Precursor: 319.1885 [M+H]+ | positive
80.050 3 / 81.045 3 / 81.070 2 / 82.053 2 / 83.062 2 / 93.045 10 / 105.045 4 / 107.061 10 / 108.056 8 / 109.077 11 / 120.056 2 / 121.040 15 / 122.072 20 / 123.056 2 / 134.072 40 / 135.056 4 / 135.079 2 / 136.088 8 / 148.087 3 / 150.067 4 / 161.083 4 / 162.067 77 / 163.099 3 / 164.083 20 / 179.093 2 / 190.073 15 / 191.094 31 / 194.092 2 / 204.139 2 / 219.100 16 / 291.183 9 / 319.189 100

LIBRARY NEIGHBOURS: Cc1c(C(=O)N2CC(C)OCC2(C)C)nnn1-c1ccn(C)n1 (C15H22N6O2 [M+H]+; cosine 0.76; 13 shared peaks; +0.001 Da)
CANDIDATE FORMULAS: C15H22N6O2 (+2.5 ppm), C10H22F4N6O (+6.6 ppm), C14H26N2O6 (+6.7 ppm), C15H24F6 (+9.4 ppm); 25 CHNOPSFCl formulas within 10 ppm
FORMULA: C15H22N6O2
FRAGMENTS: 191.094 C9H11N4O+; 164.083 C8H10N3O+; 162.067 C8H8N3O+
NAME: 4-[3-(2-methoxyethyl)-3-methylazetidine-1-carbonyl]-5-methyl-1-(1-methyl-1H-pyrazol-3-yl)-1H-1,2,3-triazole
SMILES: c1(C)c(C(=O)N2CC(C)(CCOC)C2)nnn1-c1ccn(C)n1
INSTRUMENT: Bruker timsTOF Pro 2
COLLISION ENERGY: stepped 20/40/60 eV
CCS: 262.1
